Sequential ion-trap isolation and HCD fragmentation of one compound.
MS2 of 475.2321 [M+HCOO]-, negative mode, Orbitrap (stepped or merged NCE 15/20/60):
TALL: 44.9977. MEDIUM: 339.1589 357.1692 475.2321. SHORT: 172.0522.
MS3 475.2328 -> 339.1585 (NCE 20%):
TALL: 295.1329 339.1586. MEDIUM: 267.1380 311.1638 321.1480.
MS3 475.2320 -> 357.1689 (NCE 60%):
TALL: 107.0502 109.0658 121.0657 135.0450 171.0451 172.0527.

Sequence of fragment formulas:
C26H35O8- -(C5H12O4)-> C21H23O4-
C26H35O8- -(C5H10O3)-> C21H25O5-
formula: C25H34O6
class: Steroids and steroid derivatives / Hydroxysteroids
name: budesonide
smiles: CCCC1OC2CC3C4CCC5=CC(=O)C=CC5(C)C4C(O)CC3(C)C2(C(=O)CO)O1
